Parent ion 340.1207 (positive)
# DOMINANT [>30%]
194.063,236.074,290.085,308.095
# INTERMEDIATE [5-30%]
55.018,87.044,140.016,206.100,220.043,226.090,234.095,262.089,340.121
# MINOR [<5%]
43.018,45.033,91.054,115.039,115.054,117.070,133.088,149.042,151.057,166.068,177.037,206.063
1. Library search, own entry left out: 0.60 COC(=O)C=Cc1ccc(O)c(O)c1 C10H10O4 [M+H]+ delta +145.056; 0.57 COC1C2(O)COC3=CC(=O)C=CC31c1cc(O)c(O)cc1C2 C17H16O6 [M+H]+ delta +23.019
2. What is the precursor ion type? [M+H]+
3. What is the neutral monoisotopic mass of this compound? 339.1140
4. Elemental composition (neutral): C16H21NO5S
5. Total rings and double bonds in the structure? 7
6. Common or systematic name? 5-{[3-(methoxycarbonyl)-5,6,7,8-tetrahydro-4H-cyclohepta[b]thien-2-yl]amino}-5-oxopentanoic acid
7. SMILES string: COC(=O)c1c(NC(=O)CCCC(=O)O)sc2c1CCCCC2
8. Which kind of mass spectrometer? Orbitrap ID-X, MSn scans merged into one pseudo-MS2
9. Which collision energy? merged NCE 15/20/40/60
